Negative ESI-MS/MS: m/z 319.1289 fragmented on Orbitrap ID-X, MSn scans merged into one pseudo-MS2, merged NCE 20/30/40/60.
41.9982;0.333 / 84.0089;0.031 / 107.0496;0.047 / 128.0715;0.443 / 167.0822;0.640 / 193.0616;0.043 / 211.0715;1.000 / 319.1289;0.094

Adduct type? [M-H]-. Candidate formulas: C19H25ClS (-1.2 ppm), C16H20N2O5 (-3.3 ppm), C7H22F2N8S2 (-4.7 ppm); 23 CHNOPSFCl formulas within 5 ppm. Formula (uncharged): C16H20N2O5. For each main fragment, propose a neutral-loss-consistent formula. 211.0715 C9H11N2O4-; 193.0616 C9H9N2O3-; 167.0822 C8H11N2O2-; 128.0715 C6H10NO2-; 107.0496 C7H7O-; 84.0089 C3H2NO2-; 41.9982 CNO-. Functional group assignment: carboxylic acid; amide; carbamate; benzene ring; pyrrolidine. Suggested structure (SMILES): CC1(C(=O)O)CCCN1C(=O)CNC(=O)OCc1ccccc1.
